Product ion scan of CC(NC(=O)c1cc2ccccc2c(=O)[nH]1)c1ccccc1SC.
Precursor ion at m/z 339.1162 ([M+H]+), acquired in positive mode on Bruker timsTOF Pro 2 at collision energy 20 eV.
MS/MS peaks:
**HIGH** 151.0583 [C9H11S+]
**MID** 136.0352 [C8H8S+]	172.0401 [C10H6NO2+]	189.0670 [C10H9N2O2+]
